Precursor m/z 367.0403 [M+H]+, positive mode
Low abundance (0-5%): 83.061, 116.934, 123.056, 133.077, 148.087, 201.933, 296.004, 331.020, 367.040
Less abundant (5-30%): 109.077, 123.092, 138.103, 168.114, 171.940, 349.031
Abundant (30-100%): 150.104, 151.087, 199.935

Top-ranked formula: C14H15BrN4O3. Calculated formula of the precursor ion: C14H16BrN4O3+. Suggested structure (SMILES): Cn1ccnc1C1OCCC1NC(=O)c1c[nH]c(=O)c(Br)c1. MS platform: Bruker timsTOF Pro 2. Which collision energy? 40 eV. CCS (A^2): 179.1.
